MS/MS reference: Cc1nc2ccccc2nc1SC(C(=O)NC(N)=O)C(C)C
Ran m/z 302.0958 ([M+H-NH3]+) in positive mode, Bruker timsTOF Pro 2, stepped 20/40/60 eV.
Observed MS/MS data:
intense [>30%]: 143.0611 [C9H7N2+]; 231.0959 [C13H15N2S+]. moderate [5-30%]: 102.0341; 176.0406 [C9H8N2S+]; 177.0486 [C9H9N2S+]; 233.0944; 259.0909 [C14H15N2OS+].
CCS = 164.4
